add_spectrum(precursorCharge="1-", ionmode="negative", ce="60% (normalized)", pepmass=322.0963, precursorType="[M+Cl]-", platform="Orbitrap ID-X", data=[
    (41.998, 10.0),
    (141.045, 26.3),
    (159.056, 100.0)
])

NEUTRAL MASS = 287.1270
CANDIDATE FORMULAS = C15H17N3O3 (-0.3 ppm), C12H21ClF3NO (+1.8 ppm), C8H17N9OS (-2.7 ppm), C9H23Cl2N5O (-3.7 ppm), C12H18FN3O4 (-4.3 ppm); 13 CHNOPSFCl formulas within 5 ppm
FORMULA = C15H17N3O3
SMILES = NC(=O)C1(O)CCN(C(=O)c2cccc3cc[nH]c23)CC1
